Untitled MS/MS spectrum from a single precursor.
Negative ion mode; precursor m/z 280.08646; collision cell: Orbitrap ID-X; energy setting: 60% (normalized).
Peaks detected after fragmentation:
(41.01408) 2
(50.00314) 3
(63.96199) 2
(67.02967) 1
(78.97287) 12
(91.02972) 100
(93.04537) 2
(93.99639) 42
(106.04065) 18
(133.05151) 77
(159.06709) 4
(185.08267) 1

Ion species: [M-H]-
Give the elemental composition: C11H15N5O2S
Please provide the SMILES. CS(=O)(=O)NC1CC(Nc2ncnc3[nH]ccc23)C1
